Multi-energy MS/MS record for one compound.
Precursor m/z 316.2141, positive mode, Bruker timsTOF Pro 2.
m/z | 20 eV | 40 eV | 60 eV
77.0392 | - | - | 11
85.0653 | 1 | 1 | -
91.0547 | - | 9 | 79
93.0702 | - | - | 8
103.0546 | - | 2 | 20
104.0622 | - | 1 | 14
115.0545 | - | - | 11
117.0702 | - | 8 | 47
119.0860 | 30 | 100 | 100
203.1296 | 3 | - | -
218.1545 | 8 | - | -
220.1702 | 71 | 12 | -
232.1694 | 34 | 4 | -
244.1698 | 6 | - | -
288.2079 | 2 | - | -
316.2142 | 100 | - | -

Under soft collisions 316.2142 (C17H26N5O+) leads; under hard collisions 119.0860 (C9H11+) leads.
Which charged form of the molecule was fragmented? [M+H]+
Annotated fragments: 232.1694 C15H22NO+, 220.1702 C14H22NO+, 119.0860 C9H11+, 117.0702 C9H9+, 115.0545 C9H7+, 104.0622 C8H8+, 103.0546 C8H7+, 91.0547 C7H7+
Deduce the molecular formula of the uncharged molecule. C17H25N5O
Inferred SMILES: C1(CN(CCc2ccc(C)cc2)Cc2nnn(C)n2)CCCO1
